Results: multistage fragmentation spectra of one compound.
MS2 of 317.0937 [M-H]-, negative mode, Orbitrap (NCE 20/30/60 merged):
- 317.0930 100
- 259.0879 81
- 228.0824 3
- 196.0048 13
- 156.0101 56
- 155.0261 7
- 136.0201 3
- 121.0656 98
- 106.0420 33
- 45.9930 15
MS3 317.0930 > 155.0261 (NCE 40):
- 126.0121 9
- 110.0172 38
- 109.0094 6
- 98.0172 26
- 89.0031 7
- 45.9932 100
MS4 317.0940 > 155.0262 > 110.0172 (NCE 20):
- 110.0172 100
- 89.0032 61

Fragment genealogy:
C16H14FN2O4- -(C10H10O2)-> C6H4FN2O2- -(HN2O)-> C6H3FO-
FORMULA: C16H15FN2O4
SMILES: O=C(COc1ccc(CC)cc1)Nc1ccc(F)c([N+](=O)[O-])c1
